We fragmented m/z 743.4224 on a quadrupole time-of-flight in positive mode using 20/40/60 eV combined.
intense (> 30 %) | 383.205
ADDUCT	[2M+Na]+
FORMULA	C19H28N4O3
PRECURSOR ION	C38H56N8NaO6+
FRAGMENTS	383.205 C19H28N4NaO3+
RDBE	8
